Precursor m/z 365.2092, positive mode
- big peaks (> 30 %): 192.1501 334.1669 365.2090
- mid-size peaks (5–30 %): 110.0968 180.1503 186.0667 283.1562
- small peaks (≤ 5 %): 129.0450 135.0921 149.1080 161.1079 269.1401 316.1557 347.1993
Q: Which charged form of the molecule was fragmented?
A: [M+H]+
Q: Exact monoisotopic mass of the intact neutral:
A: 364.2012
Q: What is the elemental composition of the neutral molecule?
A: C20H24N6O
Q: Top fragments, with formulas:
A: 334.1669 C19H20N5O+, 283.1562 C16H19N4O+, 192.1501 C11H18N3+, 180.1503 C10H18N3+, 110.0968 C7H12N+
Q: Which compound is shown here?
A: N-{[(2R,3S)-1-methyl-2-(1-methyl-1H-pyrazol-5-yl)piperidin-3-yl]methyl}quinoxaline-2-carboxamide
Q: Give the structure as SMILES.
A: c12ccccc1ncc(C(=O)NCC1CCCN(C)C1c1ccnn1C)n2
Q: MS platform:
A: Bruker timsTOF Pro 2
Q: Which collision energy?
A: 20 eV
Q: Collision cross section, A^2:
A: 193.6
